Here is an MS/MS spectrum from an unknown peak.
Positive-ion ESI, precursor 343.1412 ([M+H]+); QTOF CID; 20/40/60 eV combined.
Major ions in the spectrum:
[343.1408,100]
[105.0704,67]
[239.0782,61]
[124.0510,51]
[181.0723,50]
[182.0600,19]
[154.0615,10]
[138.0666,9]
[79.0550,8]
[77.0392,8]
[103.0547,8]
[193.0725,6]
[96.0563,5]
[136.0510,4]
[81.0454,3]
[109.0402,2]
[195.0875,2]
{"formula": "C17H18N4O4", "smiles": "Cn1c(=O)c2c(ncn2CC(=O)OCCc2ccccc2)n(C)c1=O", "name": "2-phenylethyl 2-(1,3-dimethyl-2,6-dioxo-2,3,6,7-tetrahydro-1H-purin-7-yl)acetate"}
